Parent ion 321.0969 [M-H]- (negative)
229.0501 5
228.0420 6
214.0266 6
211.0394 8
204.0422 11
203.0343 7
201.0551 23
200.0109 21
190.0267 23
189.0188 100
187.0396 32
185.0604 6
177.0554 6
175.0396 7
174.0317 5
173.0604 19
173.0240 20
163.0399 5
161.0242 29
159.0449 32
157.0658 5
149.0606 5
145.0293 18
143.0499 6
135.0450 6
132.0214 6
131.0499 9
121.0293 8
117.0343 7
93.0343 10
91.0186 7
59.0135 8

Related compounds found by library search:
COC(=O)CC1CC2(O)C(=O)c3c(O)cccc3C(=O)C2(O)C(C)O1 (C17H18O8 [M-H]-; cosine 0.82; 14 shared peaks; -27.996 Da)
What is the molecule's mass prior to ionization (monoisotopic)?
322.1053
Formula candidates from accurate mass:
C10H19N4O6P (-0.1 ppm), C16H18O7 (-3.3 ppm), C11H22Cl2F2N2O2 (+4.8 ppm), C12H14N6O5 (+5.0 ppm); 35 CHNOPSFCl formulas within 5 ppm
Top-ranked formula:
C16H18O7
What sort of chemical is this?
Naphthopyranones
NP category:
Polyketides; Naphthalenes
Proposed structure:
CC1OC(CCO)CC2(O)C(=O)c3cccc(O)c3C(=O)C12O
What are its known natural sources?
Streptomyces hebeiensis
Which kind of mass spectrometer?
Orbitrap ID-X
CE:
NCE 60
